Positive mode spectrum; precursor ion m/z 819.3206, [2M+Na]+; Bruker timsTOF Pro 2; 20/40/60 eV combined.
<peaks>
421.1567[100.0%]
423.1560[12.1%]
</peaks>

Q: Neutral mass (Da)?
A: 398.1664
Q: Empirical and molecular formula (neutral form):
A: C22H26N2O3S
